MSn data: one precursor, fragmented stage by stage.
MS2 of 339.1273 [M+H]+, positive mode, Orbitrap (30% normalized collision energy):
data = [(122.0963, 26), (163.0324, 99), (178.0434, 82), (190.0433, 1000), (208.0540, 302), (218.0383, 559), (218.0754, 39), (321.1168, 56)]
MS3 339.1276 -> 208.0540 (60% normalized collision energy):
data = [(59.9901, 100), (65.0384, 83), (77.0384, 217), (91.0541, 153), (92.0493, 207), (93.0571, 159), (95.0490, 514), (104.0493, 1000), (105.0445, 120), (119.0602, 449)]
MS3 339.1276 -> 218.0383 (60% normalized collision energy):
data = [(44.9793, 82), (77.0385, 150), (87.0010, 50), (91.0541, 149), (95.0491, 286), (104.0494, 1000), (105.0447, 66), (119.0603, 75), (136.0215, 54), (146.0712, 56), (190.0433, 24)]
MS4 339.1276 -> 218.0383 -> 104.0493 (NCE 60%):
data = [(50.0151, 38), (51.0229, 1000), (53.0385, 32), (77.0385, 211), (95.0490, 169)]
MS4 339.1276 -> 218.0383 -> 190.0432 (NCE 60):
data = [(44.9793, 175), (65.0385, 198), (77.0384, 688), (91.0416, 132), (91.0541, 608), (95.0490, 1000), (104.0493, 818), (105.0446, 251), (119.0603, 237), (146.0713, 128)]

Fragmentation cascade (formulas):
C18H19N4OS+ -(C8H11N)-> C10H8N3OS+ -(C3H2N2OS)-> C7H6N+
C18H19N4OS+ -(C8H11N)-> C10H8N3OS+ -(CO)-> C9H8N3S+
1. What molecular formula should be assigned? C18H18N4OS
2. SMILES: Cc1ccc(NC(=O)CSc2ncn(-c3ccccc3)n2)c(C)c1
